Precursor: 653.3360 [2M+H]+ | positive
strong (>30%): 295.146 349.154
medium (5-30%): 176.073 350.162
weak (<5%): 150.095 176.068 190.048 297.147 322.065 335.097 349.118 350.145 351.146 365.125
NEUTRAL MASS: 326.1630
FORMULA: C19H22N2O3
FRAGMENTS: 295.146 C18H19N2O2+
SMILES: CCC(=O)Nc1cccc(C(=O)Nc2cccc(C(C)OC)c2)c1
INSTRUMENT: Bruker timsTOF Pro 2
COLLISION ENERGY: 40 eV
CCS: 249.9
